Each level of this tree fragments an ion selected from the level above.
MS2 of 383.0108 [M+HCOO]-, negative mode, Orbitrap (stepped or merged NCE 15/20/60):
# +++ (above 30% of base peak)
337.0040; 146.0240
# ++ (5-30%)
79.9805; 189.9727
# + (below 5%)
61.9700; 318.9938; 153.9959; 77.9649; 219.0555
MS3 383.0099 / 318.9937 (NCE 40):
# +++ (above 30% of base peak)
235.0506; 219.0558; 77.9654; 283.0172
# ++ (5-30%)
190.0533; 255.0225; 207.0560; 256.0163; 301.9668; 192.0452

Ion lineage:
C15H12ClN2O6S-, minus CH4O3 gives C14H8ClN2O3S-
- Deduce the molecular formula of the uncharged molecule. C14H11ClN2O4S
- Structure, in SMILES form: Clc1ccc(C2(O)NC(=O)c3ccccc32)cc1S(N)(=O)=O
- Title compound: chlorthalidone
